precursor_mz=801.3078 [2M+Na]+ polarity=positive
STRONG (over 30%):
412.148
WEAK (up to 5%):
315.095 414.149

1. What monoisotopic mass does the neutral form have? 389.1587
2. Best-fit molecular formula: C19H23N3O6
3. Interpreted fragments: 412.148 C19H23N3NaO6+
4. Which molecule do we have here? (2R)-1-[4-(6,7-dimethoxy-4-oxo-3,4-dihydroquinazolin-3-yl)butanoyl]pyrrolidine-2-carboxylic acid
5. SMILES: COc1cc2ncn(CCCC(=O)N3CCCC3C(=O)O)c(=O)c2cc1OC
6. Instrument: Bruker timsTOF Pro 2
7. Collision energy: 40 eV
8. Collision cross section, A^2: 271.8
